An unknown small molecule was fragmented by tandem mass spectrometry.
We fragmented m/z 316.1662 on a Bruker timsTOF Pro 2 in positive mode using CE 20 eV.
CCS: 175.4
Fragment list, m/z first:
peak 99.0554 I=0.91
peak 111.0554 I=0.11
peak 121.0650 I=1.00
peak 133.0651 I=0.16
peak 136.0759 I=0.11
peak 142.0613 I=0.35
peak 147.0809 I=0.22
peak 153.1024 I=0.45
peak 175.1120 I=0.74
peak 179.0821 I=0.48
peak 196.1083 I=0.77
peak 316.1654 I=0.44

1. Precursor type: [M+H]+
2. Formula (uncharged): C17H21N3O3
3. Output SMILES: Cc1ccc(CNC(=O)NCc2ccon2)c(OCC2CC2)c1
4. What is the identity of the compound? 1-{[2-(cyclopropylmethoxy)-4-methylphenyl]methyl}-3-[(1,2-oxazol-3-yl)methyl]urea
